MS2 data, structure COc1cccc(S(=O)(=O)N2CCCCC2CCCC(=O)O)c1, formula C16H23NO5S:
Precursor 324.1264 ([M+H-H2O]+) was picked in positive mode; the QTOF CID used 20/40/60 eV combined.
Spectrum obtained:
107.0495	100	C7H7O+
324.1273	99	C16H22NO4S+
77.0389	72	C6H5+
92.0260	49	C6H4O+
171.0116	27	C7H7O3S+
152.1078	26	C9H14NO+
79.0546	7	C6H7+
124.1124	4	C8H14N+
63.0235	3	C5H3+
96.0812	3	C6H10N+
Collision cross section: 171.9
